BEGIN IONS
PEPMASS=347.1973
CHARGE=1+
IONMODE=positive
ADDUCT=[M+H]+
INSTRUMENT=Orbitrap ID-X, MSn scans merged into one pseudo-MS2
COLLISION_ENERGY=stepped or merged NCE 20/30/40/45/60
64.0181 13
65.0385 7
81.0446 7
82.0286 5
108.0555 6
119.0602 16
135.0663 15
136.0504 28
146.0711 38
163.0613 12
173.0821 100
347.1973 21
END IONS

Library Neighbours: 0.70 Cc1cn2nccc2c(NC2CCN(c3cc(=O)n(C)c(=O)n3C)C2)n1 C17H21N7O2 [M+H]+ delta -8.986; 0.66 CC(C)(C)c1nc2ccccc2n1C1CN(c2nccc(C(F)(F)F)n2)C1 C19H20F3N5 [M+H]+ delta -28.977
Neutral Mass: 346.1906
Candidate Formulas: C16H27FN2O5 (-1.1 ppm), C20H22N6 (-1.6 ppm), C17H23FN6O (-5.0 ppm); 21 CHNOPSFCl formulas within 5 ppm
Formula: C20H22N6
Fragments: 173.0821 C9H9N4+; 146.0711 C8H8N3+; 135.0663 C6H7N4+; 119.0602 C7H7N2+
Rdbe: 13
Groups: benzene ring; imidazole; pyrazole
Smiles: CC(C)(C)c1nc2ccccc2n1C1CN(c2nccn3nccc23)C1
